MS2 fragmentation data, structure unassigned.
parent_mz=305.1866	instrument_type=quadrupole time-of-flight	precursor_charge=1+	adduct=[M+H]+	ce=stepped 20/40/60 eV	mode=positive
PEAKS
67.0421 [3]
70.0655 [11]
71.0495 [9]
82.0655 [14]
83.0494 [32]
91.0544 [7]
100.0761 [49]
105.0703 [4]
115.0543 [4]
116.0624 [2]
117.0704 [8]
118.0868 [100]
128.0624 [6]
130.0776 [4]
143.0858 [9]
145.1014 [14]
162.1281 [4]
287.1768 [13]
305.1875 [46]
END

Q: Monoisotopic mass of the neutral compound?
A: 304.1787
Q: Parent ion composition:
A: C17H25N2O3+
Q: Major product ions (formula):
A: 145.1014 C11H13+; 118.0868 C5H12NO2+; 100.0761 C5H10NO+; 83.0494 C5H7O+; 82.0655 C5H8N+
Q: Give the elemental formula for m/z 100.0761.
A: C5H10NO+
Q: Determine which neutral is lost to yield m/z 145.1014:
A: C6H12N2O3
Q: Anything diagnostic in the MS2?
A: 91.0544 = benzyl/tropylium
Q: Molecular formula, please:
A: C17H24N2O3
Q: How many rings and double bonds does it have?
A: 7
Q: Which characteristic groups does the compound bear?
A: alcohol, urea, benzene ring
Q: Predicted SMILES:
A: CC1(CNC(=O)NCC2(O)CCOC2)Cc2ccccc2C1
